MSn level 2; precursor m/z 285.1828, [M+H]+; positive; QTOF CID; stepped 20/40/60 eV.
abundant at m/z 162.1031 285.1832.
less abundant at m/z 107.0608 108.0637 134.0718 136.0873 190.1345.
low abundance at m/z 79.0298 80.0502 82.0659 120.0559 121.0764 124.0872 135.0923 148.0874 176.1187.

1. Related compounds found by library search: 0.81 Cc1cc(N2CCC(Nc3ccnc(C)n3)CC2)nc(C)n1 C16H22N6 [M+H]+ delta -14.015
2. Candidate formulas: C15H20N6 (+2.0 ppm), C14H24F4O (-2.8 ppm), C10H26FN4O2P (-7.8 ppm); 14 CHNOPSFCl formulas within 10 ppm
3. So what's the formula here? C15H20N6
4. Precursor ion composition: C15H21N6+
5. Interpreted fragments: 190.1345 C11H16N3+; 162.1031 C9H12N3+; 136.0873 C7H10N3+; 134.0718 C7H8N3+; 107.0608 C6H7N2+
6. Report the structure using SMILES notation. c1nccnc1NC1CCCN(c2cc(C)nc(C)n2)C1
